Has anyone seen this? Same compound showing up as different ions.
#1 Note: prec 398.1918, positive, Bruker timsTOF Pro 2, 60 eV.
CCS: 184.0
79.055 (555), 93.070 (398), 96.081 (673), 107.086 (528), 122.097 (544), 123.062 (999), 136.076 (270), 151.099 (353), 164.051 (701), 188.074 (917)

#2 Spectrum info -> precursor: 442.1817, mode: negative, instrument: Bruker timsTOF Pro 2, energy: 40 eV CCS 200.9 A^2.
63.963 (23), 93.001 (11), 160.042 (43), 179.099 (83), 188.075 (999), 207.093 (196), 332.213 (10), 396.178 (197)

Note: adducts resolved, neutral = 397.1845 from 398.1918 as [M+H]+, 397.1835 from 442.1817 as [M+HCOO]-.
Question: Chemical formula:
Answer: C19H28FN3O3S
Question: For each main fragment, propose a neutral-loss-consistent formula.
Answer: from the [M+HCOO]- precursor, 396.178 C19H27FN3O3S-; 188.075 C8H14NO2S-; 179.099 C10H12FN2-
Question: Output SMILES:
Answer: CN(C)Cc1cc(CNC(=O)N2CCCC3(CCS(=O)(=O)C3)C2)ccc1F
